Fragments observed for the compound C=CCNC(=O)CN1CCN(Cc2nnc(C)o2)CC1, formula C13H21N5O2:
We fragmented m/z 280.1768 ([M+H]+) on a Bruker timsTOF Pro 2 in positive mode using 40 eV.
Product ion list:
ProductMz,Intensity (%),assignment
82.0667,6,C5H8N+
83.0623,12,C4H7N2+
97.0770,18,C5H9N2+
98.0849,100,C5H10N2+
111.0925,61,C6H11N2+
122.0609,5,C7H8NO+
139.0874,3,C7H11N2O+
181.1216,3,
196.1452,8,C10H18N3O+
CCS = 169.5
